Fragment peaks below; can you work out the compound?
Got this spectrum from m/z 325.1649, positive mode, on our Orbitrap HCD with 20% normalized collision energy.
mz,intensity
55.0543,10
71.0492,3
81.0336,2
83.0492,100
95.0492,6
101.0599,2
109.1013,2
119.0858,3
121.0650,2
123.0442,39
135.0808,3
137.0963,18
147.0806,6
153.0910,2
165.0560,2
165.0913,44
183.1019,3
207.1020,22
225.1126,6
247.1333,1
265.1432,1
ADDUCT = [M+H]+
PRECURSOR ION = C17H25O6+
FRAGMENTS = 207.1020 C12H15O3+, 165.0913 C10H13O2+, 137.0963 C9H13O+, 123.0442 C7H7O2+, 83.0492 C5H7O+
FORMULA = C17H24O6
RDBE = 6
CLASS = Monoterpenoids
SMILES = CC=C(C)C(=O)OC1C=C(CO)C(=O)C(OC(C)=O)C1C(C)C
